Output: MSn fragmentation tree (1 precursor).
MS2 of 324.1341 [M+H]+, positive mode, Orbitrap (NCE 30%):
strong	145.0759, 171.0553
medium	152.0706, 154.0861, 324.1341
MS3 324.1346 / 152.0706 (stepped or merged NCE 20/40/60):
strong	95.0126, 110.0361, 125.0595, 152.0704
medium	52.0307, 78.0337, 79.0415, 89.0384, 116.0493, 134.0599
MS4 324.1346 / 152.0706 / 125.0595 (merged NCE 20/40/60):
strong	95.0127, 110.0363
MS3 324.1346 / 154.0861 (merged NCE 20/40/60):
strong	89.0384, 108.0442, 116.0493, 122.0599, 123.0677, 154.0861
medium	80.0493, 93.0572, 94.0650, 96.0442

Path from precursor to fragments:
C18H18N3O3+, minus C10H8N2O gives C8H10NO2+, minus CHN gives C7H9O2+
C18H18N3O3+, minus C10H6N2O gives C8H12NO2+
1. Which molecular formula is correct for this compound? C18H17N3O3
2. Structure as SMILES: COc1ccc(NC(=O)c2cccn2-c2cccnc2)cc1OC
3. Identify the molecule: N-(3,4-DIMETHOXYPHENYL)-1-(PYRIDIN-3-YL)-1H-PYRROLE-2-CARBOXAMIDE
